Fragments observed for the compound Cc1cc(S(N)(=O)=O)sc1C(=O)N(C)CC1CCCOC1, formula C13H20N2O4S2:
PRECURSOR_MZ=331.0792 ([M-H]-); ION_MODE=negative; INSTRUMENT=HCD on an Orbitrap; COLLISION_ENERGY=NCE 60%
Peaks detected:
# small
57.9752, 63.9620 [O2S-], 94.9956 [C5H3S-], 122.9905 [C6H3OS-], 126.0013
# medium
56.9799, 61.9701 [NOS-], 79.9806 [H2NO2S-], 82.9956, 110.0065, 111.0143, 112.0222, 138.0014, 175.9839 [C5H6NO2S2-]
# large
61.9878, 77.9650 [NO2S-]
